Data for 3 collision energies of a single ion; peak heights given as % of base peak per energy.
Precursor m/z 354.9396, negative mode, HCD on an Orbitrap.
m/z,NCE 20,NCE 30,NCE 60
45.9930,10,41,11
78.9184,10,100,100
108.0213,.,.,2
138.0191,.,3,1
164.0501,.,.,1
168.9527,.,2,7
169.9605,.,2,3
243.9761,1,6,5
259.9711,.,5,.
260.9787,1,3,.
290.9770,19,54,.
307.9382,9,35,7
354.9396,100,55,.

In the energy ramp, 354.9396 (C12H8BrN2O4S-) starts as the base peak and 78.9184 (Br-) ends as it.
{"adduct": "[M-H]-", "formula": "C12H9BrN2O4S", "smiles": "O=[N+]([O-])c1ccccc1S(=O)(=O)Nc1ccc(Br)cc1", "name": "N-(4-bromophenyl)-2-nitrobenzenesulfonamide"}
